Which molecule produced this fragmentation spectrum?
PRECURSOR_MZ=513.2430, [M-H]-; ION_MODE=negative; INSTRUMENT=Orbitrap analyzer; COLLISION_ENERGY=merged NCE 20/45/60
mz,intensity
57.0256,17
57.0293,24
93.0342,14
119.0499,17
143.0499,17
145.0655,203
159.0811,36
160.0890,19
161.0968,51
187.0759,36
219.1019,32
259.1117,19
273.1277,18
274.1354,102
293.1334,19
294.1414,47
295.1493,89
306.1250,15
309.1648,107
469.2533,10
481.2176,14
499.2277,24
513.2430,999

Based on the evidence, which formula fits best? C33H35FO4. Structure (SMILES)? COc1ccc(F)c(-c2ccc(COc3cccc(C(CC(=O)O)C4CC4)c3)cc2C2=CCCC2(C)C)c1.
